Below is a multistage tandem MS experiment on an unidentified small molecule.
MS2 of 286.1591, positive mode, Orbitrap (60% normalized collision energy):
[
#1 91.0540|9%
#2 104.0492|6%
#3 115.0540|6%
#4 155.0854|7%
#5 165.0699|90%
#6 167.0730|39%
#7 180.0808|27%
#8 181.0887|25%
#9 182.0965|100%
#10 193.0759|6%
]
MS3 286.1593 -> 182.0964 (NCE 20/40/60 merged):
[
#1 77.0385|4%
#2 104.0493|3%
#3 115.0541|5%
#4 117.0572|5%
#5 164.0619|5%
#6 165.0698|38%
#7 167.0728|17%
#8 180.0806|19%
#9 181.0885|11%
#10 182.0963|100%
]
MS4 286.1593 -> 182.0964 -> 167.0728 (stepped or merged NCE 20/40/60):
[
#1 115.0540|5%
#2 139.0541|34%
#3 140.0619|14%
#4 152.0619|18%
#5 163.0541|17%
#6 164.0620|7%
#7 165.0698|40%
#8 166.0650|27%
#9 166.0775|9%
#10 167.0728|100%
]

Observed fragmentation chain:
C21H20N+ -(C8H8)-> C13H12N+ -(CH3)-> C12H9N+
Q: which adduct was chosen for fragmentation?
[M+H-H2O]+
Formula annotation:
C21H21NO
Resolved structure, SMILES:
OC(CC(Nc1ccccc1)c1ccccc1)c1ccccc1
